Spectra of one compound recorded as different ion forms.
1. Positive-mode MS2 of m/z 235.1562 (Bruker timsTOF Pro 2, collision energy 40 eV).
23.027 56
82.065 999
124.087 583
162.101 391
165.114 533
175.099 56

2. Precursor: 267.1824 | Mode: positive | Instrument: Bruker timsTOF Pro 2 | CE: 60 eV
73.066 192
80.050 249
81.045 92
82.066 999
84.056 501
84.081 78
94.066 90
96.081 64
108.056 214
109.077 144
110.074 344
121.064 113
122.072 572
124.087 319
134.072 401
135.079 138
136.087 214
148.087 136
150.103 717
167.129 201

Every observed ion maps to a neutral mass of 266.1751 from 235.1562 as [M+H-CH3OH]+, 266.1751 from 267.1824 as [M+H]+.
formula	C13H22N4O2
fragments	from the [M+H-CH3OH]+ precursor, 175.099 C9H11N4+; 165.114 C8H13N4+; 124.087 C6H10N3+; 82.065 C5H8N+
smiles	CCC(OC)C(=O)N1CCC(c2nncn2C)CC1
